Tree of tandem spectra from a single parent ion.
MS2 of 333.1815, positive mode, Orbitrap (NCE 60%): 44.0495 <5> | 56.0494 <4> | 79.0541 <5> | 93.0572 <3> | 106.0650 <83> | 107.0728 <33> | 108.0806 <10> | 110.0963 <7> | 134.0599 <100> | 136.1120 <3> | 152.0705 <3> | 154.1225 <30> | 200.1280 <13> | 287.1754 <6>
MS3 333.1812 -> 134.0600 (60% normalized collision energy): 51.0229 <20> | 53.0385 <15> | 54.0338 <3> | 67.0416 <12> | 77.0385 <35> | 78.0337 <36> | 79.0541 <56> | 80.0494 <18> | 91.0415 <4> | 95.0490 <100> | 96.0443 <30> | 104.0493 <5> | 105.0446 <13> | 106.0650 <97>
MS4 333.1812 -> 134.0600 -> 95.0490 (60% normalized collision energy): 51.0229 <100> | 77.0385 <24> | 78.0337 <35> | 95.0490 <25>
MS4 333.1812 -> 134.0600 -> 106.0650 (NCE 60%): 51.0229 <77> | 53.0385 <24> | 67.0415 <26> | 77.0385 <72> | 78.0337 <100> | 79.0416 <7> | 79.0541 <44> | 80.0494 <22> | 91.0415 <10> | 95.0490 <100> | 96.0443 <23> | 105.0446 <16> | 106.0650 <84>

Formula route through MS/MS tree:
C18H25N2O4+ -(C10H17NO3)-> C8H8NO+ -(C2HN)-> C6H7O+
C18H25N2O4+ -(C10H17NO3)-> C8H8NO+ -(CO)-> C7H8N+
Adduct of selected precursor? [M+H]+. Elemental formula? C18H24N2O4. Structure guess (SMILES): Cc1ccncc1CC(=O)N1CCC(C2CCC(C(=O)O)O2)CC1.
